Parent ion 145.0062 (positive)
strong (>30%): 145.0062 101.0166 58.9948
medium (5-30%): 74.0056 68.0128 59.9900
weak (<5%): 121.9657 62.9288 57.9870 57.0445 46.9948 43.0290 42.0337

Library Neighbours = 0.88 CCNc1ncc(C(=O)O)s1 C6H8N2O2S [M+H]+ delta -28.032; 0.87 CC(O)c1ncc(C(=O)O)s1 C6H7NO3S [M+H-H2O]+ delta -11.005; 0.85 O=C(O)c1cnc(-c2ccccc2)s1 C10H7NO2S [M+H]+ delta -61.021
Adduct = [M+H]+
Neutral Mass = 143.9993
Formula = C4H4N2O2S
Precursor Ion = C4H5N2O2S+
Fragments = 101.0166 C3H5N2S+
Neutral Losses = CO2 (carbon dioxide) to 101.0166
Rdbe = 4
Groups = carboxylic acid
Smiles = O=C(O)Cc1csnn1
Instrument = Orbitrap ID-X, MSn scans merged into one pseudo-MS2
Collision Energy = NCE 20/40/45/60 merged
